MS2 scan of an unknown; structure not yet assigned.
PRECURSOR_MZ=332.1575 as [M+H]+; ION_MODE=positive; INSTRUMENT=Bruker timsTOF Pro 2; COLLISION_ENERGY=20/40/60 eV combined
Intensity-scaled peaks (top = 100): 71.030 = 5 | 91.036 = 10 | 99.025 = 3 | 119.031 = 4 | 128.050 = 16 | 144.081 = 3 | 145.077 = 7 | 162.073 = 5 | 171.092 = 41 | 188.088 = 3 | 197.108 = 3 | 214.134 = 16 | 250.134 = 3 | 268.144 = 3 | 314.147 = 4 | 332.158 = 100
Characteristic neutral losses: H2O (water) to 314.147. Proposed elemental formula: C18H19F2N3O. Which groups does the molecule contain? amide; aniline nitrogen; benzene ring; pyridine; piperazine. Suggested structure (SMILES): c12ccccc1ccc(N1CCN(C(=O)C3CC(F)(F)C3)CC1)n2.
